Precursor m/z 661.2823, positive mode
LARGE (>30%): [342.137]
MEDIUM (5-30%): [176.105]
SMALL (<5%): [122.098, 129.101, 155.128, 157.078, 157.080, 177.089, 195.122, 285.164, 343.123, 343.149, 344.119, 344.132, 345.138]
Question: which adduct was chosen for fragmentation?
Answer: [2M+Na]+
Question: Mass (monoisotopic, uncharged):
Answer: 319.1467
Question: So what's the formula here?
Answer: C15H21N5OS
Question: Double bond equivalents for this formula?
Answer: 8
Question: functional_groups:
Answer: amide, thioether, pyrazole, pyrimidine
Question: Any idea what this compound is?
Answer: N-cyclohexyl-3-({1-methyl-1H-pyrazolo[3,4-d]pyrimidin-4-yl}sulfanyl)propanamide
Question: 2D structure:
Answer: Cn1ncc2c(SCCC(=O)NC3CCCCC3)ncnc21
Question: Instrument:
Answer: Bruker timsTOF Pro 2
Question: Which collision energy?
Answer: 60 eV
Question: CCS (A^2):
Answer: 252.2
